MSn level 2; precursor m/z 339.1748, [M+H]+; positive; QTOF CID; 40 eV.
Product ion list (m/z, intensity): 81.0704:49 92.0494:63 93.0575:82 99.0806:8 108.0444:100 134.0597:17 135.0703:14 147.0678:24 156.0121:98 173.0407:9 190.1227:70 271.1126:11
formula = C17H26N2O3S
groups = amide; sulfonamide; benzene ring
smiles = C(C)(C)CCC(=O)Nc1ccc(S(=O)(=O)NC2CCCC2)cc1
name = N-[4-(cyclopentylsulfamoyl)phenyl]-4-methylpentanamide
